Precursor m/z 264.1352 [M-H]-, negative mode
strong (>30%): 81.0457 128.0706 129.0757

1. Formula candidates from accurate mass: C11H21F2N3S (+0.2 ppm), C13H19N3O3 (-0.6 ppm), C12H24ClNO3 (-7.5 ppm); 11 CHNOPSFCl formulas within 10 ppm
2. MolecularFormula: C13H19N3O3
3. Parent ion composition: C13H18N3O3-
4. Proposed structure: Cn1cc(CCC(=O)N2CCCC(C(=O)O)C2)cn1
5. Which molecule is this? 1-[3-(1-methyl-1H-pyrazol-4-yl)propanoyl]piperidine-3-carboxylic acid
6. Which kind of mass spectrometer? Bruker timsTOF Pro 2
7. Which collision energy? 60 eV
8. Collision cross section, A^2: 183.3
